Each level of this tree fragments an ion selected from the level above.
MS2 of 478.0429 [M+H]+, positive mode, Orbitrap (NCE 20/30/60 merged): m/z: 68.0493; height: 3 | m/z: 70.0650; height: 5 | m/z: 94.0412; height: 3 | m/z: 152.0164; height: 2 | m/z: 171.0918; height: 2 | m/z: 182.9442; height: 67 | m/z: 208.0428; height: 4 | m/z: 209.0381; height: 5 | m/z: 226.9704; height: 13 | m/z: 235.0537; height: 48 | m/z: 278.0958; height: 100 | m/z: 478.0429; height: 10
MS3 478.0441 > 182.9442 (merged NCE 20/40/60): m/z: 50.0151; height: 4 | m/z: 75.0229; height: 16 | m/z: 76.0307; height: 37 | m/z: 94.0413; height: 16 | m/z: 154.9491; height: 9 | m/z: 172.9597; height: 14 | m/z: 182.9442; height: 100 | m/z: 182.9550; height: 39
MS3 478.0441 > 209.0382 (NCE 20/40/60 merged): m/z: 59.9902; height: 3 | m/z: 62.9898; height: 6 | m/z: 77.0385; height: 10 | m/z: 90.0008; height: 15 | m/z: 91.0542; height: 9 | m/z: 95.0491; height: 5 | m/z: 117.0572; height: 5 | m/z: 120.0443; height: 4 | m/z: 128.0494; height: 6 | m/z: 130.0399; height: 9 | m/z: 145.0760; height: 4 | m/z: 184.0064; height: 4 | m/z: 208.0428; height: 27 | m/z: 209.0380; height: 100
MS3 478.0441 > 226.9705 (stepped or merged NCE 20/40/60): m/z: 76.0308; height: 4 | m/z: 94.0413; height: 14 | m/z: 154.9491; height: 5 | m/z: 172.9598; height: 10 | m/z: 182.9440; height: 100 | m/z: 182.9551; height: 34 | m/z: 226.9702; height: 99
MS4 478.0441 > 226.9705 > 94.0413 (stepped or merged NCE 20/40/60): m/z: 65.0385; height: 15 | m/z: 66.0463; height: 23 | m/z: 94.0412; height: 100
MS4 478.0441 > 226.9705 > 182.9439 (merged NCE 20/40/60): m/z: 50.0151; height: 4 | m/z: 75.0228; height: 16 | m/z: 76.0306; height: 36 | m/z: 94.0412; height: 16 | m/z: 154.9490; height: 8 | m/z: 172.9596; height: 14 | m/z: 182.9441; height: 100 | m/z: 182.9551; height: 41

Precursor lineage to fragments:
C20H21BrN3O4S+ -(C13H17N3O3S)-> C7H4BrO+
C20H21BrN3O4S+ -(C11H12BrNO2)-> C9H9N2O2S+
C20H21BrN3O4S+ -(C11H13N3O2S)-> C9H8BrO2+ -(C3H2BrO)-> C6H6O+
C20H21BrN3O4S+ -(C11H13N3O2S)-> C9H8BrO2+ -(C2H4O)-> C7H4BrO+
{"formula": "C20H20BrN3O4S", "smiles": "O=C(OCCN1CCN(C2=NS(=O)(=O)c3ccccc32)CC1)c1ccccc1Br"}
